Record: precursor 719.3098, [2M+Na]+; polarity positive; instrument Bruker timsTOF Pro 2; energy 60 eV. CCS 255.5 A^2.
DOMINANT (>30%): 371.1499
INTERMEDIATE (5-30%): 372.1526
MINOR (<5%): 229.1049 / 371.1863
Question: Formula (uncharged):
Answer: C17H21FN4O3
